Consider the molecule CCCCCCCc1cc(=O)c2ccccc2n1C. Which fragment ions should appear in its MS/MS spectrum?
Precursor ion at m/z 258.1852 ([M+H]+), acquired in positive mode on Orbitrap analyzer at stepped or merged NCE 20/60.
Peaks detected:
n,m/z,intensidade,atribuição
1,258.1852,100,C17H24NO+
2,186.0915,8,C12H12NO+
3,173.0836,59,C11H11NO+
4,159.0679,2,C10H9NO+
5,158.0601,4,C10H8NO+
6,132.0569,5,
